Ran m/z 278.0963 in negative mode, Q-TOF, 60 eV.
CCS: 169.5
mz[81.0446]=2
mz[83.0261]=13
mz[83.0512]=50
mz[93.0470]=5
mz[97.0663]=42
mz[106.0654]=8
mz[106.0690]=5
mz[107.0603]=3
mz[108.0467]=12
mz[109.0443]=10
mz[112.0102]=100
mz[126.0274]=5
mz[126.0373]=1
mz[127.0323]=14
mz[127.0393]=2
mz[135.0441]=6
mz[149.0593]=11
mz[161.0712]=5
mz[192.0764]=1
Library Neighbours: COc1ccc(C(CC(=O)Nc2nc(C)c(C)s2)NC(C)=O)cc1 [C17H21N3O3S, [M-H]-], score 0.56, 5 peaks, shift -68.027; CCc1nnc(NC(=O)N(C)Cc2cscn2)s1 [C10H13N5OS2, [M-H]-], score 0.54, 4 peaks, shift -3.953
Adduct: [M-H]-
Candidate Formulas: C10H15F2N3O4 (+1.8 ppm), C13H17N3O2S (-2.0 ppm), C11H16F3N3S (+6.7 ppm), C8H15ClFN7O (+9.0 ppm); 27 CHNOPSFCl formulas within 10 ppm
Formula: C13H17N3O2S
Precursor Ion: C13H16N3O2S-
Smiles: Cc1nc(NC(=O)CCc2c(C)noc2C)sc1C
